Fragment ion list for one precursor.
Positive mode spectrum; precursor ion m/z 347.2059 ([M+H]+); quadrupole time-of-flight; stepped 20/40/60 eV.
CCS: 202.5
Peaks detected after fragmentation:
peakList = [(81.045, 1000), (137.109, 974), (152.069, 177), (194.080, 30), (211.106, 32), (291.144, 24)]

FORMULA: C16H25F3N4O
NAME: 1-(5-{[(1-tert-butyl-1H-pyrazol-4-yl)methyl]amino}-2-(trifluoromethyl)piperidin-1-yl)ethan-1-one
SMILES: CC(=O)N1CC(NCc2cnn(C(C)(C)C)c2)CCC1C(F)(F)F
